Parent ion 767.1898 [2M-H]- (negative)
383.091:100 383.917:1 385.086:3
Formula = C19H17ClN4O3
Instrument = Bruker timsTOF Pro 2
Collision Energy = 40 eV
Ccs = 261.2
